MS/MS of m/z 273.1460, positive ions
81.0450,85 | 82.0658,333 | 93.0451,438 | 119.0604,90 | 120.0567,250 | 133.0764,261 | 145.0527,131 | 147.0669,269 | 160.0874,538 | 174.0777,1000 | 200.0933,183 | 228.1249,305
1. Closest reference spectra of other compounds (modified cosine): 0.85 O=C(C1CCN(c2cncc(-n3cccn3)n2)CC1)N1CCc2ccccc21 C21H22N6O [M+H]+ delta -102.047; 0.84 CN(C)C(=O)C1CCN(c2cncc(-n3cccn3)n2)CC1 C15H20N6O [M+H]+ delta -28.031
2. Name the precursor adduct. [M+H]+
3. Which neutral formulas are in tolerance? C13H16N6O (+0.6 ppm), C10H17FN6O2 (-3.6 ppm), C11H21N4O2P (-5.5 ppm), C7H18F2N6O3 (-7.8 ppm), C7H21ClN6O3 (+8.7 ppm); 18 CHNOPSFCl formulas within 10 ppm
4. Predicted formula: C13H16N6O
5. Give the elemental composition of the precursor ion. C13H17N6O+
6. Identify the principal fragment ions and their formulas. 228.1249 C12H14N5+, 174.0777 C8H8N5+, 160.0874 C9H10N3+, 147.0669 C7H7N4+, 133.0764 C8H9N2+, 120.0567 C6H6N3+, 93.0451 C5H5N2+, 82.0658 C5H8N+
7. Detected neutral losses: CH3NO (formamide (or NH3 + CO)) to 228.1249
8. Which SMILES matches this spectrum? NC(=O)C1CCN(c2cncc(-n3cccn3)n2)CC1
9. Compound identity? 1-[6-(1H-pyrazol-1-yl)pyrazin-2-yl]piperidine-4-carboxamide
10. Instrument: Bruker timsTOF Pro 2
11. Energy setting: 40 eV
12. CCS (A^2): 164.4
